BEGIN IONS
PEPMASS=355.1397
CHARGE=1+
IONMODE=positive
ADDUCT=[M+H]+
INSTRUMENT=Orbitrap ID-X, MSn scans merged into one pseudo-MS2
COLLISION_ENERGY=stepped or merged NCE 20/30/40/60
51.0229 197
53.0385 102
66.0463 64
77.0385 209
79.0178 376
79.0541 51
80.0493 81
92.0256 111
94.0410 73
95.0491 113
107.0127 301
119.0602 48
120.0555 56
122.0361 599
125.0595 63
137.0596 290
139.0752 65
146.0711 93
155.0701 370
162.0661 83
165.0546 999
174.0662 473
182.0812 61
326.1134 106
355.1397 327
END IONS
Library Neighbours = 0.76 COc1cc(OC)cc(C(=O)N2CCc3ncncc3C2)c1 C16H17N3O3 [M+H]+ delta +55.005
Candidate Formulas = C18H18N4O4 (-1.1 ppm), C13H19ClN8O2 (+1.3 ppm), C15H24F2O5S (+3.3 ppm), C9H17F3N10S (+3.9 ppm); 39 CHNOPSFCl formulas within 5 ppm
Formula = C18H18N4O4
Diagnostic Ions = 77.0385 = phenyl
Smiles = c1(C(=O)N2CCc3nc4cc[nH]n4c(=O)c3C2)cc(OC)cc(OC)c1
